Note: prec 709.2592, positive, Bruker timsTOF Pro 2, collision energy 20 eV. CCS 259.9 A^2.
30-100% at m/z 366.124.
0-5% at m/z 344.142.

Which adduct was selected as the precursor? [2M+Na]+. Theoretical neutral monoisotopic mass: 343.1354. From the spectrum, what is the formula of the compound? C18H21N3O2S.
